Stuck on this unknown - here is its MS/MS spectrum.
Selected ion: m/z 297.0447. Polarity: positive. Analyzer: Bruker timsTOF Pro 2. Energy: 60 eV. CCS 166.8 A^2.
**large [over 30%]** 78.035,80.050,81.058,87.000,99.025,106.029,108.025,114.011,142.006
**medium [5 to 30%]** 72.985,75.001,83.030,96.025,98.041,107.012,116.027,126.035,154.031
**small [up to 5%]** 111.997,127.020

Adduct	[M+H]+
Formula	C13H10ClFN2O3
Smiles	Cn1cc(Cl)cc1C(=O)Nc1cc(C(=O)O)ccc1F
